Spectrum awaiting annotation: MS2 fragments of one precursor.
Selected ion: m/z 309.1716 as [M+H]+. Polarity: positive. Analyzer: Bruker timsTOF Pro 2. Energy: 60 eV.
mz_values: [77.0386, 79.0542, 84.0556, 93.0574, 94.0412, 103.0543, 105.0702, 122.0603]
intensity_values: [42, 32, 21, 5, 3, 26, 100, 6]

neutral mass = 308.1637
precursor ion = C18H21N4O+
fragments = 122.0603 C7H8NO+; 105.0702 C8H9+; 103.0543 C8H7+; 93.0574 C6H7N+; 84.0556 C3H6N3+; 79.0542 C6H7+; 77.0386 C6H5+
diagnostic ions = 77.0386 = phenyl
formula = C18H20N4O
rdbe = 11
groups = aniline nitrogen, benzene ring
smiles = Cc1ccccc1COc1cccc(NCc2ncnn2C)c1
